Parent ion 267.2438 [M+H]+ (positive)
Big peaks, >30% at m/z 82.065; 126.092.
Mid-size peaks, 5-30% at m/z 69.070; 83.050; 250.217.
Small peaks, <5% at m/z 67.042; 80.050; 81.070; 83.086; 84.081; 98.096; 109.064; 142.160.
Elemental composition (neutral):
C16H30N2O
Write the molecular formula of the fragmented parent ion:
C16H31N2O+
Top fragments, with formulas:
250.217 C16H28NO+, 142.160 C9H20N+, 126.092 C7H12NO+, 83.086 C6H11+, 83.050 C5H7O+, 82.065 C5H8N+, 80.050 C5H6N+, 69.070 C5H9+
Which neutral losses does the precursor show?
H3N (ammonia) to 250.217
Which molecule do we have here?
N-(cyclooctylmethyl)-2-(piperidin-4-yl)acetamide
Q: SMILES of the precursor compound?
O=C(CC1CCNCC1)NCC1CCCCCCC1
Which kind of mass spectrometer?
Bruker timsTOF Pro 2
CE:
40 eV
CCS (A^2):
175.5
